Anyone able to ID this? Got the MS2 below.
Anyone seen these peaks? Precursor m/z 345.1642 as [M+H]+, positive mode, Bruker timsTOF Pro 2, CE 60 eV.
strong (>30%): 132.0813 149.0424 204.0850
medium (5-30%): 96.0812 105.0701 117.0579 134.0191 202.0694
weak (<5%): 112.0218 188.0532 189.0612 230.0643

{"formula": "C19H24N2O2S", "smiles": "Cc1ccc(-c2nc(C)c(C(=O)N(C)C3CCCC3O)s2)c(C)c1"}
